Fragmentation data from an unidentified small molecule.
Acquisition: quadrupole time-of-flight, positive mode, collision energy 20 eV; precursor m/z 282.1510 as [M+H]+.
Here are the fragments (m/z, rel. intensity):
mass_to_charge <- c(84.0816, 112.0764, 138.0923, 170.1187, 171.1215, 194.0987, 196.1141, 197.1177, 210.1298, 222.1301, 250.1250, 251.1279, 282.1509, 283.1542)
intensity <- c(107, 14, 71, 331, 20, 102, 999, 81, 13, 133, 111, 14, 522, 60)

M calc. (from [M+H]+): 282.1510 - 1.0073 = 281.1437 Da
With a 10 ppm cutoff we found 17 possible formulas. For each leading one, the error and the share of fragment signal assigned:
C15H20FNO3 +3.6 ppm, 95%
C9H21FN5O2P +7.2 ppm, 95%
C18H19NO2 +7.6 ppm, 92%
C10H23N3O4S +9.9 ppm, 89%
Tied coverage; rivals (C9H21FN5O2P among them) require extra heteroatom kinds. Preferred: C15H20FNO3, +3.6 ppm, RDBE 6.
Subformula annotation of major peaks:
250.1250 C14H17FNO2+, loss of methanol (CH4O)
222.1301 C13H17FNO+, loss of C2H4O2
196.1141 C11H15FNO+, loss of C4H6O2
194.0987 C11H13FNO+, loss of C4H8O2
170.1187 C9H16NO2+, loss of C6H5FO
84.0816 C5H10N+, loss of C10H11FO3
Putative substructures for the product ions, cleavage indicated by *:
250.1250 *C(C)C(=O)N1CCCC1COc1ccc(F)cc1
196.1141 *N1CCCC1COc1ccc(F)cc1
194.0987 *N1CCCC1COc1ccc(F)cc1
170.1187 *CC1CCCN1C(=O)C(C)OC
What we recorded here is 1-{2-[(4-fluorophenoxy)methyl]pyrrolidin-1-yl}-2-methoxypropan-1-one, with formula C15H20FNO3 and SMILES COC(C)C(=O)N1CCCC1COc1ccc(F)cc1.
